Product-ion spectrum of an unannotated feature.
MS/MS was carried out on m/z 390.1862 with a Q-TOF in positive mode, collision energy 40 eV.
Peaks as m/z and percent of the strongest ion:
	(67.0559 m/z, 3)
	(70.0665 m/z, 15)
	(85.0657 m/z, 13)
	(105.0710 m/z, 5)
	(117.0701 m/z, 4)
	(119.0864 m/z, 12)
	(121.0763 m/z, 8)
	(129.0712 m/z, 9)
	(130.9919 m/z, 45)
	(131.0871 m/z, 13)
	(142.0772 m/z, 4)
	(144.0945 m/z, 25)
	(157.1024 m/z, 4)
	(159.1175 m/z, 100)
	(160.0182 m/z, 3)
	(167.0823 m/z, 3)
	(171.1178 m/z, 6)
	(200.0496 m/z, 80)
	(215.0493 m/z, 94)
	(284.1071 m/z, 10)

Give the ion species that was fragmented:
[M+H]+
If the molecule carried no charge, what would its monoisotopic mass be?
389.1773
Precursor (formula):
C20H28N3O3S+
Fragment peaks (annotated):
159.1175 C12H15+; 144.0945 C11H12+; 131.0871 C10H11+; 130.9919 C3H3N2O2S+; 70.0665 C4H8N+
Formula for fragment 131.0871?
C10H11+
Single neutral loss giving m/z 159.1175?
C8H13N3O3S
Do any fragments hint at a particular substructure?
70.0665 = pyrrolinium (proline/pyrrolidine immonium)
What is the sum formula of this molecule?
C20H27N3O3S
Rings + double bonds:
9
Which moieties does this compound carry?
sulfonamide; benzene ring; pyrrolidine; pyrazole
What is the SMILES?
Cc1cccc(C2CCCN2S(=O)(=O)c2cnn(C3CCOCC3)c2)c1C
